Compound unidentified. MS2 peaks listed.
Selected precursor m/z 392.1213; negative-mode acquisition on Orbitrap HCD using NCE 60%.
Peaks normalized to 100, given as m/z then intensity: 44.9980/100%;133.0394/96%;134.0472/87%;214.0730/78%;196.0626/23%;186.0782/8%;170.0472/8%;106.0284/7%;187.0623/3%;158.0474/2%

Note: [M+HCOO]- assumed; M = 392.1213 - 44.9982 = 347.1231 Da.
Accurate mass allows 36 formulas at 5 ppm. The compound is C15H17N5O5 (+0.4 ppm, 10 rings plus double bonds).
My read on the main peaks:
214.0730 C10H8N5O-, loss of C6H10O6
196.0626 C10H6N5-, loss of C6H12O7
186.0782 C9H8N5-, loss of C7H10O7
170.0472 C8H4N5-, loss of C8H14O7
134.0472 C5H4N5-, loss of C11H14O7; deprotonated adenine
133.0394 C5H3N5-, loss of C11H15O7
Which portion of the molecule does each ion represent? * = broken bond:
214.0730 *n1cnc2c(NCc3ccco3)ncnc21
134.0472 *Nc1ncnc2c1ncn2*
133.0394 *Nc1ncnc2c1ncn2*
Taken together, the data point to Kinetin riboside (C15H17N5O5; OCC1OC(n2cnc3c(NCc4ccco4)ncnc32)C(O)C1O).
Pathway/superclass/class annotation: Alkaloids / Pseudoalkaloids
